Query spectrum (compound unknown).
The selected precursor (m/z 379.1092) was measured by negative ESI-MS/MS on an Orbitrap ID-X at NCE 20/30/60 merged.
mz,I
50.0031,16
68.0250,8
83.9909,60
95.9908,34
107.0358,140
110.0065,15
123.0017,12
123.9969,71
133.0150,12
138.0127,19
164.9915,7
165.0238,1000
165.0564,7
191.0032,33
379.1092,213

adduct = [M-H]-
formula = C17H16N8OS
smiles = c1(Cn2cncn2)ccccc1CNC(=O)Nc1cn[nH]c1-c1nccs1
